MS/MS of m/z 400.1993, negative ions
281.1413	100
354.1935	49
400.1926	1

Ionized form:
[M+HCOO]-
What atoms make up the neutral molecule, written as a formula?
C19H25N5O2
Assign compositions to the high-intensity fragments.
354.1935 C19H24N5O2-, 281.1413 C16H17N4O-
NEUTRAL_LOSSES:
CH2O2 (formic acid from the adduct) to 354.1935
List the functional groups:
amide; alcohol; pyridine; piperidine; pyrimidine
Structure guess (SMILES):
CNC(=O)CC1(O)CCCN(c2nc(-c3ccncc3)nc(C)c2C)C1
MS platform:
Bruker timsTOF Pro 2
Energy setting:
20 eV
Collision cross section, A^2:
199.8
